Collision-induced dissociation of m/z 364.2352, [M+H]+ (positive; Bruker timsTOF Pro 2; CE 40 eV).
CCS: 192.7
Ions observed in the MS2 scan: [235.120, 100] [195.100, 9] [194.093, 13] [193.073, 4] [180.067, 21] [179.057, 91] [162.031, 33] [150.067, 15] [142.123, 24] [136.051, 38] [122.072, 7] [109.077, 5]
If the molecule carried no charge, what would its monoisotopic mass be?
363.2270
Composition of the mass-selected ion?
C18H30N5O3+
Note: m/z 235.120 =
C11H15N4O2+
Which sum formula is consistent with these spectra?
C18H29N5O3
Compute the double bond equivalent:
7
Any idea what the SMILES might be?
CCCCn1c(=O)[nH]c(=O)c2c1nc(CN1CCOC(C(C)C)C1)n2C
